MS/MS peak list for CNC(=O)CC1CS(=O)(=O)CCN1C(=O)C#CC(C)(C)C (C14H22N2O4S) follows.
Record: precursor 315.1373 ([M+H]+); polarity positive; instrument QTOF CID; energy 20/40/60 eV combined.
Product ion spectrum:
major, > 30 %: [109.0659 [C7H9O+]; 284.0956 [C13H18NO4S+]]
moderate, 5–30 %: [77.0397 [C6H5+]; 79.0554 [C6H7+]; 81.0710 [C6H9+]; 242.0851 [C11H16NO3S+]; 315.1389 [C14H23N2O4S+]]
minor, ≤ 5 %: [152.1075 [C9H14NO+]]
CCS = 181.1
